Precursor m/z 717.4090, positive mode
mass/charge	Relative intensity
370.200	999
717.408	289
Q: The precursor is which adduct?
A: [2M+Na]+
Q: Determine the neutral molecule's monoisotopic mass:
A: 347.2097
Q: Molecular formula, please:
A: C20H29NO4
Q: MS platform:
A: Bruker timsTOF Pro 2
Q: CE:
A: 20 eV
Q: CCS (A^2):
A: 274.3
